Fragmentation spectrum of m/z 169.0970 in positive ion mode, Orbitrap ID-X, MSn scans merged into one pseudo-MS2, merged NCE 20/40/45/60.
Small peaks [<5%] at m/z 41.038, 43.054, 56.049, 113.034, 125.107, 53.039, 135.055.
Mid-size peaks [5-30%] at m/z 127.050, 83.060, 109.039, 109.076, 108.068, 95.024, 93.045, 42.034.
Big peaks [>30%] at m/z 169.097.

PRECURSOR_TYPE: [M+H]+. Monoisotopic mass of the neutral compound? 168.0899. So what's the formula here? C8H12N2O2. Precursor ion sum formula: C8H13N2O2+. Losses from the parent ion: C3H6 (propene) to 127.050. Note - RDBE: 4. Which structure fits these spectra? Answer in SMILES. Cc1[nH]nc(C(C)C)c1C(=O)O.
